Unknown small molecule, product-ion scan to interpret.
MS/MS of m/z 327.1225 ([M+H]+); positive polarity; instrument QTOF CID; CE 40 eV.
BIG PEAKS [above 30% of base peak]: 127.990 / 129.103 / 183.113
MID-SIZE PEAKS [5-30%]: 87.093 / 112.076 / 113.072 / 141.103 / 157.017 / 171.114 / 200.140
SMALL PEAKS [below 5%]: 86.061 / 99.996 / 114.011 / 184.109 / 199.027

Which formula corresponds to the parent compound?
C14H19ClN4O3
Structural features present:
amide; piperazine; aryl chloride
Suggested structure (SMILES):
CC(=O)N1CCN(C(=O)CCNC(=O)c2cc(Cl)c[nH]2)CC1
